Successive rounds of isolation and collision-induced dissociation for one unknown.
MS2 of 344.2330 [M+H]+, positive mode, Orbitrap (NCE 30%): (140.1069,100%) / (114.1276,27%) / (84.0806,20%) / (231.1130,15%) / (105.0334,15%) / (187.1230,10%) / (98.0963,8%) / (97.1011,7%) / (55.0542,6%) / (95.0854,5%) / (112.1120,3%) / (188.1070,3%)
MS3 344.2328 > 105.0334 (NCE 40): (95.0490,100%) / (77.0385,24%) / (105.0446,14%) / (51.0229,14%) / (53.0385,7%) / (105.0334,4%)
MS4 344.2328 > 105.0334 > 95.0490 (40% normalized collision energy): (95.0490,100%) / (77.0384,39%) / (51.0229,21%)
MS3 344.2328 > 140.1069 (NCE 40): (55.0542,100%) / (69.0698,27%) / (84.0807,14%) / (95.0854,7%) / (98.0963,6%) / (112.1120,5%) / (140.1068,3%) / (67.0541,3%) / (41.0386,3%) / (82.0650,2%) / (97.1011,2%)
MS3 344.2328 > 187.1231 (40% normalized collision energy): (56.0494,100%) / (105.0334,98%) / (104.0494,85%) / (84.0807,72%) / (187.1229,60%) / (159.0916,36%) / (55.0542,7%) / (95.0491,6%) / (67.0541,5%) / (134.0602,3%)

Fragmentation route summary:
C20H30N3O2+ -(C13H25N3O)-> C7H5O+
C20H30N3O2+ -(C12H16N2O)-> C8H14NO+
C20H30N3O2+ -(C8H15NO2)-> C12H15N2+
{"formula": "C20H29N3O2", "smiles": "CC(C)C1CCCN1C(=O)NC1CCN(C(=O)c2ccccc2)CC1"}
